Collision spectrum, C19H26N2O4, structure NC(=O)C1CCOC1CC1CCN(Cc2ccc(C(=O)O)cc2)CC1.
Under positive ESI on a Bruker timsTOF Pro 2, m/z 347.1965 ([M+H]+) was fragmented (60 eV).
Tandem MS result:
{"peak_mz": [77.0392, 79.0547, 82.0657, 91.0548, 107.0495, 108.0813, 135.0444],
 "y": [0.134, 0.043, 0.056, 0.022, 1.000, 0.022, 0.481]}
CCS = 184.9
